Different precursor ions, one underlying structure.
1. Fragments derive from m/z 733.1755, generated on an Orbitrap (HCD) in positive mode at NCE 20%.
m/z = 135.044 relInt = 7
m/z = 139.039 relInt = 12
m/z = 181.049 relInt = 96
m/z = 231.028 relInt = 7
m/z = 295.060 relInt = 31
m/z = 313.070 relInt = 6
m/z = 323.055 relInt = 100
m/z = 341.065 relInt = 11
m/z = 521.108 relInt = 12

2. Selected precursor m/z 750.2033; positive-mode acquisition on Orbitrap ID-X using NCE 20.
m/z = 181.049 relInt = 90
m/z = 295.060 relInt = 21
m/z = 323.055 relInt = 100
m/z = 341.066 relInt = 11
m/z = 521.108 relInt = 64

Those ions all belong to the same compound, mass 732.1682 from 733.1755 as [M+H]+, 732.1695 from 750.2033 as [M+NH4]+.
{"formula": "C37H32O16", "fragments": "from the [M+NH4]+ precursor, 521.108 C27H21O11+; 341.066 C18H13O7+; 323.055 C18H11O6+; 295.060 C17H11O5+; 181.049 C9H9O4+", "class": "Phenylpropanoids and polyketides > 2-arylbenzofuran flavonoids", "smiles": "COC(=O)C(Cc1ccc(O)c(O)c1)OC(=O)C1c2c(C=CC(=O)OC(Cc3ccc(O)c(O)c3)C(=O)O)ccc(O)c2OC1c1ccc(O)c(O)c1", "name": "9''-Methyl salvianolate B"}
